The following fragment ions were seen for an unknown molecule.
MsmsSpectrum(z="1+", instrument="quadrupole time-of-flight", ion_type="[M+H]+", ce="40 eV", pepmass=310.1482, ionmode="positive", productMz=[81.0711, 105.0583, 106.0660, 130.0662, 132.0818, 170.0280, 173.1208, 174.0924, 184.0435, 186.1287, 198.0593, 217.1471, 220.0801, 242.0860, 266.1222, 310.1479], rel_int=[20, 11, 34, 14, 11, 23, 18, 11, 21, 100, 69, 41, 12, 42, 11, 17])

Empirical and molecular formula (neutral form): C16H23NO3S. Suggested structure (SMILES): C1COC2(CCCC2)CN1c1ccc(S(=O)(=O)CC)cc1. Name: 9-[4-(ethanesulfonyl)phenyl]-6-oxa-9-azaspiro[4.5]decane.
